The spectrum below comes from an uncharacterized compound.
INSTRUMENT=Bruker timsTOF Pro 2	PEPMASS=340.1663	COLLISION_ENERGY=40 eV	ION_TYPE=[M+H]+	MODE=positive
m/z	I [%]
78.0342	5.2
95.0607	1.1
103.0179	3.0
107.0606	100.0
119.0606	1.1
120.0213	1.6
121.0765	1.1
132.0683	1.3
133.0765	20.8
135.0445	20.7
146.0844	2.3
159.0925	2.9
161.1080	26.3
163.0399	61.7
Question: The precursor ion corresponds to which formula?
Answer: C19H22N3O3+
Question: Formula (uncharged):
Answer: C19H21N3O3
Question: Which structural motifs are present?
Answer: ester, amide, methoxy, aniline nitrogen, benzene ring, pyridine, piperidine
Question: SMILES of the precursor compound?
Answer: N1(c2ccccn2)CCC(NC(=O)c2cccc(C(=O)OC)c2)CC1
Question: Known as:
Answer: methyl 3-{[1-(pyridin-2-yl)piperidin-4-yl]carbamoyl}benzoate
